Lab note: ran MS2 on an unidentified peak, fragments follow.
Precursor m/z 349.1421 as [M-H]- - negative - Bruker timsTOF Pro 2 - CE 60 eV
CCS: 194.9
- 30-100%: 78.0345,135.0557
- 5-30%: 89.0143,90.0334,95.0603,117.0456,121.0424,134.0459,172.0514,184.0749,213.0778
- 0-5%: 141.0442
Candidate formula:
C18H18N6O2
Detected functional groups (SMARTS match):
amide; pyridine; pyrazole
Predicted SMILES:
CNC(=O)c1ccc(C(=O)Nc2ccc(-n3nc(C)cc3C)nc2)cn1
